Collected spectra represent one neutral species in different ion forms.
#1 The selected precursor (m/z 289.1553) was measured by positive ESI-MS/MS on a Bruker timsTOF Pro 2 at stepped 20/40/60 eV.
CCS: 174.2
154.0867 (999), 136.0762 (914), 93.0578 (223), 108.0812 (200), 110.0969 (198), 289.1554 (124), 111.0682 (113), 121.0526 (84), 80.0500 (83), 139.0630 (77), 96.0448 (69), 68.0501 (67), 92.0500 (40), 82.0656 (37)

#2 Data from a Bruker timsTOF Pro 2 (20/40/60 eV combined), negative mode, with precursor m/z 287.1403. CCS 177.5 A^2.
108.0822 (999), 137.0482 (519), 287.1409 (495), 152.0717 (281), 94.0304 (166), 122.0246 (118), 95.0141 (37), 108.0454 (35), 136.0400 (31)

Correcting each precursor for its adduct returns 288.1480 from 289.1553 as [M+H]+; 288.1476 from 287.1403 as [M-H]-.
1. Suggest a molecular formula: C16H20N2O3
2. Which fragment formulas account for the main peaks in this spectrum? from the [M-H]- precursor, 152.0717 C8H10NO2-, 137.0482 C7H7NO2-, 108.0822 C7H10N-, 108.0454 C6H6NO-, 94.0304 C5H4NO-
3. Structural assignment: COc1cc(NC(=O)c2cc[nH]c2C(C)C)cc(OC)c1
